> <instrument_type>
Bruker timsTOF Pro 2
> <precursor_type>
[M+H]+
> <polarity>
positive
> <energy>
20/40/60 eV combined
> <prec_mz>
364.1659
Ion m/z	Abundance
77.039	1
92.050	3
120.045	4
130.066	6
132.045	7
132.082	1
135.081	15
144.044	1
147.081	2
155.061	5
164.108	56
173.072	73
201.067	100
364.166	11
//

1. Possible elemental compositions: C21H21N3O3 (+0.9 ppm), C15H22N7O2P (+3.8 ppm), C13H28F2NO6P (-9.9 ppm); 70 CHNOPSFCl formulas within 10 ppm
2. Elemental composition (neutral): C21H21N3O3
3. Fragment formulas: 201.067 C11H9N2O2+, 173.072 C10H9N2O+, 164.108 C10H14NO+, 155.061 C10H7N2+, 135.081 C9H11O+, 132.045 C8H6NO+, 130.066 C9H8N+, 92.050 C6H6N+
4. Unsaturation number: 13
5. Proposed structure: COc1ccc2c(c1)CN(C(=O)CCc1nc3ccccc3c(=O)[nH]1)CC2
